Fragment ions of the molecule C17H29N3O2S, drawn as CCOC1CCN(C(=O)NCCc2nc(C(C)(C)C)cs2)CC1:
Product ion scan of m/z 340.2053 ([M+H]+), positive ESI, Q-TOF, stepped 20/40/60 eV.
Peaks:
MZ, norm. int., Ion
84.0811, 9, C5H10N+
128.0715, 3, C6H10NO2+
130.1235, 20, C7H16NO+
138.0377, 2, C7H8NS+
140.0534, 3, C7H10NS+
152.0534, 9, C8H10NS+
153.0612, 16, C8H11NS+
155.0769, 8, C8H13NS+
168.0849, 44, C9H14NS+
170.0815, 3, 
211.0907, 100, C10H15N2OS+
213.0874, 5, 
340.2059, 12, C17H30N3O2S+
